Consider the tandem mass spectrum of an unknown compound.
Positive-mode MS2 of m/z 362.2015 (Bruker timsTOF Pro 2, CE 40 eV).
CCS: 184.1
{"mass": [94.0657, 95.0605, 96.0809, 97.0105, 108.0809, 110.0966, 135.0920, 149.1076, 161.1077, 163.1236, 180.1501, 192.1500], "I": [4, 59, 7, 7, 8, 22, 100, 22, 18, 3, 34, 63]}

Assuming [M+H]+, what neutral mass results? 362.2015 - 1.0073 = 361.1942 Da.
Elemental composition C18H27N5OS (+1.6 ppm, RDBE 8), picked from 38 formulas within 10 ppm.
Interpreting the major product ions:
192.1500 C11H18N3+, loss of C7H10N2OS
180.1501 C10H18N3+, loss of C8H10N2OS
161.1077 C10H13N2+, loss of C8H15N3OS
149.1076 C9H13N2+, loss of C9H15N3OS
135.0920 C8H11N2+, loss of C10H17N3OS
110.0966 C7H12N+, loss of C11H16N4OS
95.0605 C5H7N2+, loss of C13H21N3OS
Compound: 1-methyl-1-{[(2R,3S)-1-methyl-2-(1-methyl-1H-pyrazol-4-yl)piperidin-3-yl]methyl}-3-[(thiophen-3-yl)methyl]urea. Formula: C18H27N5OS. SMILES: CN(CC1CCCN(C)C1c1cnn(C)c1)C(=O)NCc1ccsc1.
